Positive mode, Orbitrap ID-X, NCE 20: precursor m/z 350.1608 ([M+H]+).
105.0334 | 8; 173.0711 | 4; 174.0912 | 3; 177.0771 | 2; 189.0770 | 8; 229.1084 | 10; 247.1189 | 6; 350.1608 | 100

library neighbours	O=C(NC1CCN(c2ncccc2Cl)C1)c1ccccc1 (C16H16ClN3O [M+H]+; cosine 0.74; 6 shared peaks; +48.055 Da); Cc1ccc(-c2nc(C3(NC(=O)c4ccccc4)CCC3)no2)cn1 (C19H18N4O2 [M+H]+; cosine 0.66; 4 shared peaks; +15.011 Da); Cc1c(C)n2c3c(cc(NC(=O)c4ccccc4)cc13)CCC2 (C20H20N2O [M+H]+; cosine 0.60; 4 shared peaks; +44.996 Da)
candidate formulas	C11H20F5N5O2 (-0.6 ppm), C19H19N5O2 (-1.0 ppm), C12H25F2NO8 (-3.7 ppm); 26 CHNOPSFCl formulas within 5 ppm
formula	C19H19N5O2
fragments	229.1084 C12H13N4O+; 189.0770 C9H9N4O+; 105.0334 C7H5O+
smiles	Cc1noc(-c2cccnc2N2CCC(NC(=O)c3ccccc3)C2)n1
